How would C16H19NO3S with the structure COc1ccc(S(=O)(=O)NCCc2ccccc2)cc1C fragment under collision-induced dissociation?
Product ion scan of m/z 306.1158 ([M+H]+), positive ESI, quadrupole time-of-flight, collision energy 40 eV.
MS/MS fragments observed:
TALL, 30-100%: 91.054 [C7H7+]	105.070 [C8H9+]	121.065 [C8H9O+]. MEDIUM, 5-30%: 77.039 [C6H5+]	137.060	106.042 [C7H6O+]	103.054 [C8H7+]	79.054 [C6H7+]	93.070 [C7H9+]. SHORT, 0-5%: 105.033 [C7H5O+]	185.027 [C8H9O3S+]	120.081 [C8H10N+]	109.065 [C7H9O+]	65.039.
